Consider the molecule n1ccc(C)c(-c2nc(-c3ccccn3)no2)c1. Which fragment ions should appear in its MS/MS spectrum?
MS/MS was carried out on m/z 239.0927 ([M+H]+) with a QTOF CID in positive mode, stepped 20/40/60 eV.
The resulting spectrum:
**strong (above 30% of base peak)** 120.045	239.093	92.050
**medium (5-30%)** 78.034	65.039
